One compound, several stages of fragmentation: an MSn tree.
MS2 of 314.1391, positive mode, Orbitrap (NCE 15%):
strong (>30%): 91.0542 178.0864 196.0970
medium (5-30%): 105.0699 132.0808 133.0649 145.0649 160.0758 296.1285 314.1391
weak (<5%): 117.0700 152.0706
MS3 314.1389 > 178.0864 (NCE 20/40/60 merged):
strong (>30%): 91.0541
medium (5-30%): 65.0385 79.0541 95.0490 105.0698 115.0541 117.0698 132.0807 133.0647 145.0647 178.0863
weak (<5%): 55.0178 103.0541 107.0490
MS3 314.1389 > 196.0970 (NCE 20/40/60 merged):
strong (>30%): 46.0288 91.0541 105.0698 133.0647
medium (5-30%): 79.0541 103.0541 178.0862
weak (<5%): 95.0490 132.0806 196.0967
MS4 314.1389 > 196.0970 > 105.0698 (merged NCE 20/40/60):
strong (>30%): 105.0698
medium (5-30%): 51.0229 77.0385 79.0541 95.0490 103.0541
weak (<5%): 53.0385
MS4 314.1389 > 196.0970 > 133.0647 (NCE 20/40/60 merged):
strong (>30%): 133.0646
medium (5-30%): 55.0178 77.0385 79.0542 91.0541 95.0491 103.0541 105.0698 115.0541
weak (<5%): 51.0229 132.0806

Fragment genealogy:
C18H20NO4+ -(C8H8O2)-> C10H12NO2+
C18H20NO4+ -(C8H6O)-> C10H14NO3+ -(C2H5NO3)-> C8H9+
C18H20NO4+ -(C8H6O)-> C10H14NO3+ -(CH5NO2)-> C9H9O+
What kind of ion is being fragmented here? [M+H]+. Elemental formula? C18H19NO4. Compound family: Phenylpropanoids and polyketides / Phenylpropanoic acids. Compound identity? CPA inhibitor. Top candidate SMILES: O=C(O)C(Cc1ccccc1)CN(O)C(=O)Cc1ccccc1.
